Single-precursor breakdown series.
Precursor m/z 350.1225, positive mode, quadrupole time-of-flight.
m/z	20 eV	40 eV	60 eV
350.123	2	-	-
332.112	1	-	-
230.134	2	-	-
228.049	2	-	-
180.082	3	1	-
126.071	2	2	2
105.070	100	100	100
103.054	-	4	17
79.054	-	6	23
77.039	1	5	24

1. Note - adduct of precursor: [M+H]+
2. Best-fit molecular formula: C18H20FNO3S
3. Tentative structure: Cc1cccc(CS(=O)(=O)CCC(=O)Nc2cc(C)ccc2F)c1
